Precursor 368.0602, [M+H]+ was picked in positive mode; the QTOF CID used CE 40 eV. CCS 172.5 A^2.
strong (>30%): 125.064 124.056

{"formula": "C16H14FNO6S", "fragments": "124.056 C7H7FN+", "smiles": "CN(c1ccc(F)cc1)S(=O)(=O)c1cc2c(c(C(=O)O)c1)OCCO2", "name": "7-[(4-fluorophenyl)(methyl)sulfamoyl]-2,3-dihydro-1,4-benzodioxine-5-carboxylic acid"}
